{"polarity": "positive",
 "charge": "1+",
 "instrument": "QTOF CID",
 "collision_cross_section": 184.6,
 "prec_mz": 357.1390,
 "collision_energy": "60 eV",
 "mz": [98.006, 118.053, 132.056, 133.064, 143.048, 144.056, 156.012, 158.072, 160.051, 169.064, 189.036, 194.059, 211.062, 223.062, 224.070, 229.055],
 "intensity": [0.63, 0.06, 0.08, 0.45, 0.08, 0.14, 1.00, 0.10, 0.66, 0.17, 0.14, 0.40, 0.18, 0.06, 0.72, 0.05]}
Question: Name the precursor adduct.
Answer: [M+H]+
Question: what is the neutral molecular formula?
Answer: C18H20N4O2S
Question: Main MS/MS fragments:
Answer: 229.055 C11H9N4S+; 160.051 C8H6N3O+; 158.072 C9H8N3+; 156.012 C6H6NO2S+; 144.056 C8H6N3+; 132.056 C7H6N3+; 118.053 C7H6N2+; 98.006 C4H4NS+
Question: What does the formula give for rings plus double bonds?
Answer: 11
Question: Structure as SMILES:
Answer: COCc1nc(C(=O)Nc2nc3ccccc3n2C2CCCC2)cs1
